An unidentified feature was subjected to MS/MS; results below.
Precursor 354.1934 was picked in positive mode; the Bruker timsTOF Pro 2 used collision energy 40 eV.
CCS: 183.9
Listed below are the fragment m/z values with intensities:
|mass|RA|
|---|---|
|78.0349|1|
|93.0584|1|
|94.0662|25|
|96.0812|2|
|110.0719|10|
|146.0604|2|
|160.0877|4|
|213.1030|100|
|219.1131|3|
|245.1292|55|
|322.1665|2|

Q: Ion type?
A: [M+H]+
Q: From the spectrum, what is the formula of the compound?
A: C19H23N5O2
Q: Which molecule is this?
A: 3-{2-[(2S,4R)-2-(3-cyclopropyl-1H-1,2,4-triazol-5-yl)-4-methoxypyrrolidin-1-yl]ethoxy}benzonitrile
Q: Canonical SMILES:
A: COC1CC(c2nc(C3CC3)n[nH]2)N(CCOc2cccc(C#N)c2)C1
